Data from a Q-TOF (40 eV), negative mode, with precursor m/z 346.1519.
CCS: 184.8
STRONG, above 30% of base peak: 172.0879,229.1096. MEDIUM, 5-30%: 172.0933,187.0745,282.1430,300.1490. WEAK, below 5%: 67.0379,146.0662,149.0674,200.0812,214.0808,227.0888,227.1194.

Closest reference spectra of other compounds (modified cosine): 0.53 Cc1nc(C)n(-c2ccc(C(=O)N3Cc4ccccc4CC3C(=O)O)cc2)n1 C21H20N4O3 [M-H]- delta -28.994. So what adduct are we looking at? [M+HCOO]-. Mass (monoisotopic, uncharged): 301.1539. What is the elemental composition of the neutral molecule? C15H19N5O2. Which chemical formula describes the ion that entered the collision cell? C16H20N5O4-. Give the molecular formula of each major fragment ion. 200.0812 C11H10N3O-, 172.0879 C10H10N3-. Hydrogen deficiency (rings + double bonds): 9. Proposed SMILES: CN(CCC(N)=O)C(=O)c1cccc(Nc2cnn(C)c2)c1.
